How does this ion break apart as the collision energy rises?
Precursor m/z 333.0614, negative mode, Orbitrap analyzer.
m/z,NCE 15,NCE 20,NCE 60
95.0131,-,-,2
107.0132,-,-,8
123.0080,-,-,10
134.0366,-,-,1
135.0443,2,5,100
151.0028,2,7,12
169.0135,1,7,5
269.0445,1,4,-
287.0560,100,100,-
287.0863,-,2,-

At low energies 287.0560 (C15H11O6-) dominates the spectrum; 135.0443 (C8H7O2-) does so at high energies.
1. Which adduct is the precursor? [M+HCOO]-
2. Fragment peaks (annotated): 287.0560 C15H11O6-; 151.0028 C7H3O4-; 135.0443 C8H7O2-
3. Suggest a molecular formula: C15H12O6
4. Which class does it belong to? Flavonoids
5. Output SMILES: O=C1CC(c2ccc(O)c(O)c2)Oc2c1ccc(O)c2O
6. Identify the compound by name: Isookanin
